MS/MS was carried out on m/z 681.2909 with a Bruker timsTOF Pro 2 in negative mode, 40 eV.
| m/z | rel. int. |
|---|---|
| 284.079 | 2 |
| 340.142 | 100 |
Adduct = [2M-H]-
Formula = C17H19N5O3
Rdbe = 11
Smiles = c1ccc(-c2noc(=O)[nH]2)cc1NC(=O)c1cc(C)n(C(C)(C)C)n1
